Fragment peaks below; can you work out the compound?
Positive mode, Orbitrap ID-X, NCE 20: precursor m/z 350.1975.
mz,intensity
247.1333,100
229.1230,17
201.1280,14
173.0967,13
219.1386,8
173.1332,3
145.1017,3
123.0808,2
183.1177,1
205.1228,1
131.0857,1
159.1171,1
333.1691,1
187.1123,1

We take [M+NH4]+, so the intact neutral weighs 350.1975 - 18.0338 = 332.1637 Da.
5 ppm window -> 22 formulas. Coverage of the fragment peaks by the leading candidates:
C17H21FN4O2 -3.6 ppm, 39%
C10H26FN4O5P +3.6 ppm, 90%
C19H24O5 +3.9 ppm, 99%
C17H26F2O2S +4.6 ppm, 61%
Result: C19H24O5 explains the most MS/MS signal at +3.9 ppm, RDBE 8.
Fragment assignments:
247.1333 C15H19O3+, loss of C4H9NO2
229.1230 C15H17O2+, loss of C4H11NO3
219.1386 C14H19O2+, loss of C5H9NO3
201.1280 C14H17O+, loss of C5H11NO4
173.0967 C12H13O+, loss of C7H15NO4
Best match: Arnicolide D (C19H24O5), SMILES C=C(C)C(=O)OC1C2C(CC(C)C3C=CC(=O)C31C)OC(=O)C2C
Metabolite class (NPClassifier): Terpenoids; Sesquiterpenoids; Pseudoguaiane sesquiterpenoids
Predominant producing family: Asteraceae
